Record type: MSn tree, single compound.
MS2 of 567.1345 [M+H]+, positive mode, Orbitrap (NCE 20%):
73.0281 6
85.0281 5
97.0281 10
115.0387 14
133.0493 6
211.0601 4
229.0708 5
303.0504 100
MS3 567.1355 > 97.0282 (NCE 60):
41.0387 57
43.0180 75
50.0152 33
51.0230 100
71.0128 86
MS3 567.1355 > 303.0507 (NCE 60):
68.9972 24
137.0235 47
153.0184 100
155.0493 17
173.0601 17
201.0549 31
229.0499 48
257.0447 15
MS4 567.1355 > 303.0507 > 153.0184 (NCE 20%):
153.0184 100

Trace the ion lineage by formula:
C25H27O15+ -(C20H22O13)-> C5H5O2+
C25H27O15+ -(C10H16O8)-> C15H11O7+ -(C8H6O3)-> C7H5O4+
Q: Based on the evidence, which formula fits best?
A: C25H26O15
Q: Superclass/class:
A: Phenylpropanoids and polyketides > Flavonoids > Flavonoid glycosides
Q: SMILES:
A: O=c1c(OC2OC(CO)C(O)C2OC2OCC(O)C(O)C2O)c(-c2ccc(O)c(O)c2)oc2cc(O)cc(O)c12
Q: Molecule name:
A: Quercetin 3-xylosyl-(1->2)-alpha-L-arabinofuranoside
